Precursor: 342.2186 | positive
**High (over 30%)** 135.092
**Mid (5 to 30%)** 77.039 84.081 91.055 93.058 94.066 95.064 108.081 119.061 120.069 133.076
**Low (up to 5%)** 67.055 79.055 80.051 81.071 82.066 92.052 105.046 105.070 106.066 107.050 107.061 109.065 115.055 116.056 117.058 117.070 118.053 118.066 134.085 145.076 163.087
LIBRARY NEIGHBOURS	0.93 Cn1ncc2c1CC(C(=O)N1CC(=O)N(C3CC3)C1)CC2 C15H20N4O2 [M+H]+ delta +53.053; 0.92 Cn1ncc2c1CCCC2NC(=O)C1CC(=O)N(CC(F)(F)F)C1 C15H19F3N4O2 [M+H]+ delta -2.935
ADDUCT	[M+H]+
CANDIDATE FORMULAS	C13H27N9S (+0.9 ppm), C20H27N3O2 (+2.9 ppm), C14H29F2N3O4 (-3.8 ppm), C17H28F5N (-8.4 ppm), C14H32ClN3O4 (+9.3 ppm); 28 CHNOPSFCl formulas within 10 ppm
FORMULA	C20H27N3O2
DIAGNOSTIC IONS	84.081 = tetrahydropyridinium (piperidine type)
RDBE	9
SMILES	CCc1ccc(C2CCCCN2C(=O)C2CCc3cnn(C)c3C2)o1
INSTRUMENT	Bruker timsTOF Pro 2
COLLISION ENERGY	60 eV
CCS	187.8
